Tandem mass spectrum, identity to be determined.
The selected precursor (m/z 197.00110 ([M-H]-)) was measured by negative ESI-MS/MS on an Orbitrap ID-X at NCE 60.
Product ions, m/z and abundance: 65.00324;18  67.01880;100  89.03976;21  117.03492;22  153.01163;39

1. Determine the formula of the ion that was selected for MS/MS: C9H6ClO3-
2. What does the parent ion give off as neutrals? CO2 (carbon dioxide) to 153.01163
3. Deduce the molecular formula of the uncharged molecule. C9H7ClO3
4. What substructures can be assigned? carboxylic acid; benzene ring; aryl chloride
5. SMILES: C1c2cc(Cl)ccc2OC1C(=O)O
